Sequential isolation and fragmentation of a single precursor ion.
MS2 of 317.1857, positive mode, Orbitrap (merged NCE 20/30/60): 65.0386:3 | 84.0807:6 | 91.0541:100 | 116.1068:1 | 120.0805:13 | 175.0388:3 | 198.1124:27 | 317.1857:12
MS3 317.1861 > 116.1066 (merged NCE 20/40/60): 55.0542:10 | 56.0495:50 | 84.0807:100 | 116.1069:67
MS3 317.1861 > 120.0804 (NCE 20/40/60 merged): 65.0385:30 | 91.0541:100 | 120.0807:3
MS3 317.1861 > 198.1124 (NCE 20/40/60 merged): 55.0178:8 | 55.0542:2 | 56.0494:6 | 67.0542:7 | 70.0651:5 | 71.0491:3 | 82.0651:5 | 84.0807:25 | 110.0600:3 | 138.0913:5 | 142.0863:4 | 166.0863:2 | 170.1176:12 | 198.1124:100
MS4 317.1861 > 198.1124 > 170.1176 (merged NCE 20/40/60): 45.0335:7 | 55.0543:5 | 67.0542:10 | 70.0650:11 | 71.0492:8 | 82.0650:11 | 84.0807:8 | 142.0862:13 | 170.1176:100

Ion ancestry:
C18H25N2O3+ -(C12H11NO2)-> C6H14NO+
C18H25N2O3+ -(C10H15NO3)-> C8H10N+
C18H25N2O3+ -(C8H9N)-> C10H16NO3+ -(CO)-> C9H16NO2+
Q: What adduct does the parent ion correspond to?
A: [M+H]+
Q: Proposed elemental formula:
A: C18H24N2O3
Q: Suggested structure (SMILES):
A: COC1CCCN(C(=O)C2CC(=O)N(Cc3ccccc3)C2)C1
